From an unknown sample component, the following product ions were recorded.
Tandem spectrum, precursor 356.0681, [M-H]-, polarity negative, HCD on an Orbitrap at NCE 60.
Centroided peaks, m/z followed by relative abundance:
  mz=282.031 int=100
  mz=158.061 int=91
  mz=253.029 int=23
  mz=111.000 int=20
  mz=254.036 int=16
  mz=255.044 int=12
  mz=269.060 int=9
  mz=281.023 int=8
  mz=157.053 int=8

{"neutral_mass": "357.0768", "precursor_ion": "C19H15ClNO4-", "fragments": "282.031 C16H9ClNO2-, 158.061 C10H8NO-, 111.000 C6H4Cl-", "formula": "C19H16ClNO4", "rdbe": "12", "class": "Benzoylindoles", "np_class": "Alkaloids; Tryptophan alkaloids; Carboline alkaloids", "groups": "carboxylic acid; methoxy; benzene ring; indole; aryl chloride", "smiles": "COc1ccc2c(c1)c(CC(=O)O)c(C)n2C(=O)c1ccc(Cl)cc1", "name": "indomethacin", "reported_from": "Penicillium purpurogenum, Penicillium chrysogenum"}
